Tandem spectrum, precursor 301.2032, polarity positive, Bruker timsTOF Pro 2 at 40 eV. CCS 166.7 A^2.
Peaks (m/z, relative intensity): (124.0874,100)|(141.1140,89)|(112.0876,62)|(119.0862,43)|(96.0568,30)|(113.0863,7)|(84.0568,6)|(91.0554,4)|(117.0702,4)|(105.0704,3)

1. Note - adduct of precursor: [M+H]+
2. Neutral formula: C17H24N4O
3. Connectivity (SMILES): CCn1cnnc1CCNC(=O)CC(C)c1ccccc1C
4. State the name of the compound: N-[2-(4-ethyl-4H-1,2,4-triazol-3-yl)ethyl]-3-(2-methylphenyl)butanamide
